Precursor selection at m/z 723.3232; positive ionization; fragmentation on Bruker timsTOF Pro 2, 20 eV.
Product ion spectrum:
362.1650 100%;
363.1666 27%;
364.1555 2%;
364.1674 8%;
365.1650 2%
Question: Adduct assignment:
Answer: [2M+H]+
Question: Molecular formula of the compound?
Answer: C17H23N5O2S
